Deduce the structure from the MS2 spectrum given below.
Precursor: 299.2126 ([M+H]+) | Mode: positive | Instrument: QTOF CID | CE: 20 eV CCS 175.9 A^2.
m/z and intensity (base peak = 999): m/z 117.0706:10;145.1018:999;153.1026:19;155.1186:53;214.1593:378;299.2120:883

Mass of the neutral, [M+H]+ basis: 299.2126 - 1.0073 = 298.2053 Da
11 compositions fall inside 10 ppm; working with C19H26N2O (+2.7 ppm; RDBE 8).
Formulas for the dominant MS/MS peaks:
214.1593 C15H20N+, loss of C4H7NO
155.1186 C8H15N2O+, loss of C11H12
145.1018 C11H13+, loss of C8H14N2O
Fragments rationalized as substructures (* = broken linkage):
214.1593 *C1CCCN1Cc1ccc2c(c1)CCCC2
155.1186 *N1CCCC1C(=O)NC1CC1
145.1018 *Cc1ccc2c(c1)CCCC2
Formula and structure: C19H26N2O; O=C(NC1CC1)C1CCCN1Cc1ccc2c(c1)CCCC2
